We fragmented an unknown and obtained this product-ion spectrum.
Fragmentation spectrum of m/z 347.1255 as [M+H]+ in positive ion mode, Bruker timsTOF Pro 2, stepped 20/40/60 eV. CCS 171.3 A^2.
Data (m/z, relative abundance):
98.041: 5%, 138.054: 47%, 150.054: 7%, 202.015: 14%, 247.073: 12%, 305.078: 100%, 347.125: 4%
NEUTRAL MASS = 346.1174
PRECURSOR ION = C12H22F3N2O4S+
FRAGMENTS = 305.078 C9H16F3N2O4S+; 247.073 C7H14F3N2O2S+; 202.015 C5H7F3NO2S+; 138.054 C5H7F3N+
NEUTRAL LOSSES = C3H6 (propene) to 305.078
FORMULA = C12H21F3N2O4S
RDBE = 2
GROUPS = amide; sulfonamide; pyrrolidine; trifluoromethyl
SMILES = CC(C)OCC(=O)N1CC(C(F)(F)F)C(S(=O)(=O)N(C)C)C1
